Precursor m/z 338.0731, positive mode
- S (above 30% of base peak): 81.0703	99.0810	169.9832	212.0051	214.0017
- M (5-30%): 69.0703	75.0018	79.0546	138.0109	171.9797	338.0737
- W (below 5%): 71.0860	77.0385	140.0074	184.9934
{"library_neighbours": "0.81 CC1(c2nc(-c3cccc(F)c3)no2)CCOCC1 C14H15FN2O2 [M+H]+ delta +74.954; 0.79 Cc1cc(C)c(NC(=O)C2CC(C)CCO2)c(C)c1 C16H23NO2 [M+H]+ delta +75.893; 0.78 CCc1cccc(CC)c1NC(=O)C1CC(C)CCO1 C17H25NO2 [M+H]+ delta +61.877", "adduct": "[M+H]+", "neutral_mass": "337.0652", "candidate_formulas": "C23H12ClN (0.0 ppm), C15H16ClN3O2S (+1.9 ppm), C13H15N5O2S2 (-2.6 ppm); 95 CHNOPSFCl formulas within 10 ppm", "formula": "C15H16ClN3O2S", "smiles": "CC1(C(=O)Nc2nc(-c3cccc(Cl)c3)ns2)CCOCC1", "instrument": "Bruker timsTOF Pro 2", "collision_energy": "40 eV", "ccs": "180.0"}
